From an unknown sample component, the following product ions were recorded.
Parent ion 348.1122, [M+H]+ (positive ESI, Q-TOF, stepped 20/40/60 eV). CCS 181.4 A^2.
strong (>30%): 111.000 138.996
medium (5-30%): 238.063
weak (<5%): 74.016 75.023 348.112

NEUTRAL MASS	347.1037
PRECURSOR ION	C17H19ClN3O3+
FRAGMENTS	238.063 C12H13ClNO2+, 138.996 C7H4ClO+, 111.000 C6H4Cl+
FORMULA	C17H18ClN3O3
RDBE	10
GROUPS	amide, benzene ring, morpholine, aryl chloride
SMILES	CC1OCCN(C(=O)c2ccc(Cl)cc2)C1c1nc(C2CC2)no1
NAME	(2R,3S)-4-(4-chlorobenzoyl)-3-(3-cyclopropyl-1,2,4-oxadiazol-5-yl)-2-methylmorpholine
